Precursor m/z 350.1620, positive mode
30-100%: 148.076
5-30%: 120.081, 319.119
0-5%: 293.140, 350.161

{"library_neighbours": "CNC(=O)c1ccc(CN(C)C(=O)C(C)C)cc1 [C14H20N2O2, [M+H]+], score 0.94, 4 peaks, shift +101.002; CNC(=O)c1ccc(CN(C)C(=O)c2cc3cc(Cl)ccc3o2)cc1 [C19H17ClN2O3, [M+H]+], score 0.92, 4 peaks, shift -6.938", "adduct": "[M+H]+", "neutral_mass": "349.1539", "candidate_formulas": "C19H19N5O2 (+2.4 ppm), C10H25ClFN5O5 (+5.4 ppm), C15H25ClFN3O3 (-6.1 ppm); 55 CHNOPSFCl formulas within 10 ppm", "formula": "C19H19N5O2", "fragments": "319.119 C18H15N4O2+; 148.076 C9H10NO+; 120.081 C8H10N+", "rdbe": "13", "smiles": "CNC(=O)c1ccc(CN(C)C(=O)c2cnn(-c3ccccc3)n2)cc1", "name": "N-methyl-N-{[4-(methylcarbamoyl)phenyl]methyl}-2-phenyl-2H-1,2,3-triazole-4-carboxamide", "instrument": "Bruker timsTOF Pro 2", "collision_energy": "20 eV", "ccs": "192.7"}
